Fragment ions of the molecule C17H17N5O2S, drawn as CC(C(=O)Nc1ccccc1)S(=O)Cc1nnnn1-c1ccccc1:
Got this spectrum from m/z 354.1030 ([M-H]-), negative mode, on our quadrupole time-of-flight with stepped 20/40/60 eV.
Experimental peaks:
strong (>30%): 92.0513 116.0508 117.0467 124.0228 157.0526 205.0189 217.0556 261.1039 267.0966
medium (5-30%): 73.9711 96.9990 129.0455 207.0928 255.0594 263.1187 311.0861
weak (<5%): 85.9714 142.0659 148.0761 194.0284
CCS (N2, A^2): 176.5
